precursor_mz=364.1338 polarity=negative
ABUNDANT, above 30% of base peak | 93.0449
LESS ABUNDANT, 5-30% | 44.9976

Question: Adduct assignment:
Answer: [M+HCOO]-
Question: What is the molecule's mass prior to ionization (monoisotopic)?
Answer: 319.1354
Question: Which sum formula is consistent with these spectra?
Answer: C16H21N3O2S
Question: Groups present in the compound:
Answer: sulfonamide, benzene ring, imidazole
Question: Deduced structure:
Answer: CC(C)(C)c1ccc(S(=O)(=O)N2CCc3nc[nH]c3C2)cc1
Question: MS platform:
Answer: Orbitrap ID-X
Question: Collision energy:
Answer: 60% (normalized)
